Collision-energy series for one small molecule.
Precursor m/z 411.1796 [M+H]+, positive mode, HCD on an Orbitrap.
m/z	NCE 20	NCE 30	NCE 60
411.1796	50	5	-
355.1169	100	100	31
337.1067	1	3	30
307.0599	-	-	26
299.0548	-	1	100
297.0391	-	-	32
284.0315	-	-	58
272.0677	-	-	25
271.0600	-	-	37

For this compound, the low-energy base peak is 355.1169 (C20H19O6+) and the high-energy base peak is 299.0548 (C16H11O6+).
FRAGMENTS: 355.1169 C20H19O6+; 337.1067 C20H17O5+; 307.0599 C18H11O5+; 299.0548 C16H11O6+; 297.0391 C16H9O6+; 284.0315 C15H8O6+; 272.0677 C15H12O5+; 271.0600 C15H11O5+
FORMULA: C24H26O6
CLASS: Benzopyrans
NAME: 1-Isomangostin
SMILES: COc1c(O)cc2oc3cc(O)c4c(c3c(=O)c2c1CC=C(C)C)OC(C)(C)CC4
REPORTED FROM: Garcinia mangostana
